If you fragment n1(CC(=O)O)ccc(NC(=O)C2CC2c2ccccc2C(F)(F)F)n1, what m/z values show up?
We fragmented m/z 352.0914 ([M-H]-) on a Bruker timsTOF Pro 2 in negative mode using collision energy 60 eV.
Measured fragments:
strong (>30%): 125.0410 140.0506 145.0275 168.0449
medium (5-30%): 68.9945 108.0216 115.0554 139.0405 145.0647 171.0253 179.0616 183.0438
CCS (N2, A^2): 175.4
